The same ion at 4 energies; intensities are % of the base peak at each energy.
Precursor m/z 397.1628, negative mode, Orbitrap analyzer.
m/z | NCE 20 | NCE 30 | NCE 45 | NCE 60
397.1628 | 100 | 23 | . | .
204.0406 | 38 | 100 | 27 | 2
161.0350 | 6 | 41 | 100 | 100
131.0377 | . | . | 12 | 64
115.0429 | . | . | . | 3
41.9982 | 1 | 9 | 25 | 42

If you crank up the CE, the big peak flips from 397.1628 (C19H21N6O4-) to 161.0350 (C8H5N2O2-).
{"adduct": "[M-H]-", "fragments": "204.0406 C9H6N3O3-, 161.0350 C8H5N2O2-, 131.0377 C8H5NO-, 41.9982 CNO-", "formula": "C19H22N6O4", "smiles": "Cc1[nH]ncc1CCCNC(=O)CCNC(=O)c1cc2cccc([N+](=O)[O-])c2[nH]1"}
